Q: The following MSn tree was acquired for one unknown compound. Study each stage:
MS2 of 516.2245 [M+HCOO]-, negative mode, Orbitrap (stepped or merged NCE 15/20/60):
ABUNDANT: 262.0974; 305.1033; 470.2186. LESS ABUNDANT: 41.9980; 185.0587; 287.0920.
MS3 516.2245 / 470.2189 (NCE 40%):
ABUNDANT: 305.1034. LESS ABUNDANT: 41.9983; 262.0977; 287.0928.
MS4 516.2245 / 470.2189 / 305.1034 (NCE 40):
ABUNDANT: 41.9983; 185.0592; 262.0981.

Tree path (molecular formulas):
C28H30N5O5-, minus CH2O2 gives C27H28N5O3-, minus C10H15NO gives C17H13N4O2-
1. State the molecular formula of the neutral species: C27H29N5O3
2. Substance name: Zanubrutinib
3. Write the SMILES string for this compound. C=CC(=O)N1CCC(C2CCNc3c(C(N)=O)c(-c4ccc(Oc5ccccc5)cc4)nn32)CC1
